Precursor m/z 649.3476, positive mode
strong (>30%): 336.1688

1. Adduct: [2M+Na]+
2. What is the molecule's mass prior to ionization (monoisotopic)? 313.1790
3. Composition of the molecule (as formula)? C18H23N3O2
4. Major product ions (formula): 336.1688 C18H23N3NaO2+
5. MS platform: Bruker timsTOF Pro 2
6. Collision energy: 40 eV
7. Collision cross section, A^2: 256.7
